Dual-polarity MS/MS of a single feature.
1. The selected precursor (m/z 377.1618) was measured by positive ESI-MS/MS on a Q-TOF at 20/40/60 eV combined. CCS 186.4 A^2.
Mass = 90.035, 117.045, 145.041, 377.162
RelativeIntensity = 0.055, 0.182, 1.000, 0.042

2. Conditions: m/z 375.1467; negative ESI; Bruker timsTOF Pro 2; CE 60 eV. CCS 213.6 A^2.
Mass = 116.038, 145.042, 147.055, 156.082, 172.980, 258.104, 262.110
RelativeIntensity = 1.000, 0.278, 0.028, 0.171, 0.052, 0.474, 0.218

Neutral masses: 376.1545 from 377.1618 as [M+H]+, 376.1540 from 375.1467 as [M-H]-.
{"formula": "C21H20N4O3", "fragments": "from the [M+H]+ precursor, 145.041 C8H5N2O+, 117.045 C7H5N2+, 90.035 C6H4N+", "smiles": "O=C1COCC(CC2CN(C(=O)c3ccc4[nH]ncc4c3)c3ccccc32)N1"}
